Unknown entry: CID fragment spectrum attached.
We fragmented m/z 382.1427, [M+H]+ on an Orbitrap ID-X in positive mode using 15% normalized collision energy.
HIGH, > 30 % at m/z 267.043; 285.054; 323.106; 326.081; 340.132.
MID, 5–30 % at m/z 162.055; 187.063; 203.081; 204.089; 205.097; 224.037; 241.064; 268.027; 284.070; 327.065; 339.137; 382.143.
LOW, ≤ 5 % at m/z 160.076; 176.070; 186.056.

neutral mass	381.1358
formula	C17H23N3O5S
groups	amide; methoxy; sulfonamide; benzene ring
smiles	COc1ccc(-c2c(C)noc2NC(C)=O)cc1S(=O)(=O)NC(C)(C)C
name	N-{4-[3-(TERT-BUTYLSULFAMOYL)-4-METHOXYPHENYL]-3-METHYL-1,2-OXAZOL-5-YL}ACETAMIDE
